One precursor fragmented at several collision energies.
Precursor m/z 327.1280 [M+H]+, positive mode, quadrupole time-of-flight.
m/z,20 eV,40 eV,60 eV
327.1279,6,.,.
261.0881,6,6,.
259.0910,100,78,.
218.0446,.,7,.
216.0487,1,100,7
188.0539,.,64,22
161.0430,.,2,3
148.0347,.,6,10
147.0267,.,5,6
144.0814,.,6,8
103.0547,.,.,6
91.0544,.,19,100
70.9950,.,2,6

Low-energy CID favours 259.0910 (C14H15N2OS+), whereas high-energy CID favours 91.0544 (C7H7+).
1. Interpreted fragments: 259.0910 C14H15N2OS+, 216.0487 C12H10NOS+, 188.0539 C11H10NS+, 91.0544 C7H7+
2. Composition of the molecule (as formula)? C17H18N4OS
3. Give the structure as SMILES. Cc1nc(Cc2ccccc2)sc1C(=O)NCCn1ccnc1
